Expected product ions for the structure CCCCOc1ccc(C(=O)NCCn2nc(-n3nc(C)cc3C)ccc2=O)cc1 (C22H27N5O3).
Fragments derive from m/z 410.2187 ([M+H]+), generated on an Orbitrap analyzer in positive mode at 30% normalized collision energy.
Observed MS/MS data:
intense: [177.0910]
moderate: [121.0282,220.1334]
faint: [217.1085,410.2177]
